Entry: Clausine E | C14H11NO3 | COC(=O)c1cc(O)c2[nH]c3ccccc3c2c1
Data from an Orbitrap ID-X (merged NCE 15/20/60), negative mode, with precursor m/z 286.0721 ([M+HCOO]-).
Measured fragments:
M/Z	Abundance	label
157.053	53
181.052	345
184.039	56
240.067	1000	C14H10NO3-
